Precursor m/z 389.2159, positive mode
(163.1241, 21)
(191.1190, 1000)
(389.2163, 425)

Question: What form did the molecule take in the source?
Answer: [M+H]+
Question: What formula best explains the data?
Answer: C21H26F2N4O
Question: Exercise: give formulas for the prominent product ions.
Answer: 191.1190 C11H15N2O+
Question: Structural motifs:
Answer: amide; aniline nitrogen; benzene ring; pyrrolidine; pyrazole; aryl fluoride
Question: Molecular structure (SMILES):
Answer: CC(C)Cn1ncc(C(=O)NC2CCN(c3ccc(F)cc3F)C2)c1C1CC1
Question: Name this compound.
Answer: 5-cyclopropyl-N-[1-(2,4-difluorophenyl)pyrrolidin-3-yl]-1-(2-methylpropyl)-1H-pyrazole-4-carboxamide
Question: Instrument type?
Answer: Bruker timsTOF Pro 2
Question: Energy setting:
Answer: 20 eV
Question: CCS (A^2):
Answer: 196.9
